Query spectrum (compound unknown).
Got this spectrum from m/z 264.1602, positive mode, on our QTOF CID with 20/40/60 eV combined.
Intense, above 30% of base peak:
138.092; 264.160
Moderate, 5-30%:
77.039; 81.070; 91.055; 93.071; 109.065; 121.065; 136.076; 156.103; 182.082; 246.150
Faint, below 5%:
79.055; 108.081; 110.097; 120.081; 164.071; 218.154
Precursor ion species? [M+H]+. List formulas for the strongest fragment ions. 246.150 C15H20NO2+; 156.103 C8H14NO2+; 138.092 C8H12NO+; 136.076 C8H10NO+; 77.039 C6H5+. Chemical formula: C15H21NO3. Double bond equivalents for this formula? 6. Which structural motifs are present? carboxylic acid, amide, piperidine. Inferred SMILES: O=C(O)C1CC12CCN(C(=O)CC1C=CCC1)CC2.
